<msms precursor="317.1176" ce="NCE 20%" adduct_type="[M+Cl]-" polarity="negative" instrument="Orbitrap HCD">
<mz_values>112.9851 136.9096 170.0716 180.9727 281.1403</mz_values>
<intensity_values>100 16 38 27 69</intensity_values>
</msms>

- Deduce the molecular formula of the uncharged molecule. C16H18N4O
- Which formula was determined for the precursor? C16H18ClN4O-
- Deduced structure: CC1(NC(=O)Nc2cnc(-c3ccccc3)nc2)CCC1
